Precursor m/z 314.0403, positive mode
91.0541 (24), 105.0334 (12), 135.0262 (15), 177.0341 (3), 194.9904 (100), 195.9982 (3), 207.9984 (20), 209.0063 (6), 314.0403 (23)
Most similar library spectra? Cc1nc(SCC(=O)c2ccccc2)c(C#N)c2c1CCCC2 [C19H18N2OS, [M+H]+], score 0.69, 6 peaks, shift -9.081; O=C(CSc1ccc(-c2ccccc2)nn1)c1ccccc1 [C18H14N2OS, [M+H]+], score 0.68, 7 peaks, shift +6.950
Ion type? [M+H]+
So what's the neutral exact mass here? 313.0328
Write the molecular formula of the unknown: C17H12ClNOS
From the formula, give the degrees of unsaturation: 12
Which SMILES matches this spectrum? O=C(CSc1ccnc2cc(Cl)ccc12)c1ccccc1
MS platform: Orbitrap ID-X
Which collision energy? NCE 45%
